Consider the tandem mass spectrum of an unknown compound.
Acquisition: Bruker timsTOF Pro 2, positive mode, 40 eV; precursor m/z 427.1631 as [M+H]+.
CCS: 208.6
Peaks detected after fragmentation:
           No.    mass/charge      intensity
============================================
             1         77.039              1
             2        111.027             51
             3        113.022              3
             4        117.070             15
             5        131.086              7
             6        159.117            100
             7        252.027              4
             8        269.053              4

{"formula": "C22H26N4OS2", "smiles": "CC(NC(=O)CSc1nncn1CCc1cccs1)c1ccc2c(c1)CCCC2"}
